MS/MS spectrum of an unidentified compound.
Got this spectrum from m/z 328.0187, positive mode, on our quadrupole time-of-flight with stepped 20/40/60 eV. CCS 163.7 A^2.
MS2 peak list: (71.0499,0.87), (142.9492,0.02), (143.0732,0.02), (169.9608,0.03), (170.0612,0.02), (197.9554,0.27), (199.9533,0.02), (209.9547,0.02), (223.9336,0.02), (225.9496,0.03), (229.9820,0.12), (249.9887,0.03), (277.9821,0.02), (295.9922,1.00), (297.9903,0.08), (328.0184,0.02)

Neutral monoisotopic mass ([M+H]+): 328.0187 - 1.0073 = 327.0114 Da
Allowing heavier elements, C13H14BrNO4 fits at +2.5 ppm (RDBE 7).
Consistent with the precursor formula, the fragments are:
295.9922 C12H11BrNO3+, loss of methanol (CH4O)
229.9820 C8H9BrNO2+, loss of C5H6O2
225.9496 C8H5BrNO2+, loss of C5H10O2
197.9554 C7H5BrNO+, loss of C6H10O3
71.0499 C4H7O+, loss of C9H8BrNO3
For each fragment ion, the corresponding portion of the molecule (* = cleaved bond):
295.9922 *C(=O)c1ccc(Br)cc1NC(=O)C1CCCO1
229.9820 *Nc1cc(Br)ccc1C(=O)OC
225.9496 *Nc1cc(Br)ccc1C(=O)OC
71.0499 *C1CCCO1
Output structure COC(=O)c1ccc(Br)cc1NC(=O)C1CCCO1, formula C13H14BrNO4.
Alternative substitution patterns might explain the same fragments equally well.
